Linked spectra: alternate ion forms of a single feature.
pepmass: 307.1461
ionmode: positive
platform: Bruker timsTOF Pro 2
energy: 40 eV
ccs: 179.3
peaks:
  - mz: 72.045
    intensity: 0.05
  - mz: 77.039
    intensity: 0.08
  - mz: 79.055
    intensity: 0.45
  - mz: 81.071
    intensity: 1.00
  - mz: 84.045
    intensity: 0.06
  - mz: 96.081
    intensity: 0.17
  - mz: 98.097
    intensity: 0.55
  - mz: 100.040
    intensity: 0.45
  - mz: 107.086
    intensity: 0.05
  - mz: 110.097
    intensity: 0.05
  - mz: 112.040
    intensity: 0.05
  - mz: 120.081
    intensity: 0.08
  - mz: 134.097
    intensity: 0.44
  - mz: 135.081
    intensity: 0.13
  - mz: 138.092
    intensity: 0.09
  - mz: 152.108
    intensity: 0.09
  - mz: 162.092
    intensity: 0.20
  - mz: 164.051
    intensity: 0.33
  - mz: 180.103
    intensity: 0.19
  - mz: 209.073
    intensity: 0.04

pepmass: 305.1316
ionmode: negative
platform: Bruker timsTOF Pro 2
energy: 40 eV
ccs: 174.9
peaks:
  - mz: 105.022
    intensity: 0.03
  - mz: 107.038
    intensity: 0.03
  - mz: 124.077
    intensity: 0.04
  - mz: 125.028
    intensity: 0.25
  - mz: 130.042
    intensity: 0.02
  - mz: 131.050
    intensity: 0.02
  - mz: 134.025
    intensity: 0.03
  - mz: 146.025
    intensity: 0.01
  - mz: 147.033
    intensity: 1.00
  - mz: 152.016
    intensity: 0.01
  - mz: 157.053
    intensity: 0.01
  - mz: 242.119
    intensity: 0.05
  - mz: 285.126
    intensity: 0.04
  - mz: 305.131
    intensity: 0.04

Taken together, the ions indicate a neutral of 306.1388 from 307.1461 as [M+H]+, 306.1389 from 305.1316 as [M-H]-.
Formula: C16H19FN2O3
Fragments: from the [M+H]+ precursor, 164.051 C9H7FNO+, 162.092 C10H12NO+, 135.081 C9H11O+, 98.097 C6H12N+, 96.081 C6H10N+
Smiles: CC(C)(C)c1cnc(CCC(=O)Nc2ccc(O)cc2F)o1
